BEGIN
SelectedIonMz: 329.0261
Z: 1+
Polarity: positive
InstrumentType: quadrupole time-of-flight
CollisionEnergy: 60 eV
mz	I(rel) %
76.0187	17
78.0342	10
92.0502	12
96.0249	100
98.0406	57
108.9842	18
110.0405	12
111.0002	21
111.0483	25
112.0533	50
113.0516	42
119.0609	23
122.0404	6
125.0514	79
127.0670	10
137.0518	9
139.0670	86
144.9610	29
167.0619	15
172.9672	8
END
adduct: [M+H]+
formula: C14H11Cl2FN2O2
smiles: CN(C(=O)COc1ccc(Cl)cc1Cl)c1ncccc1F
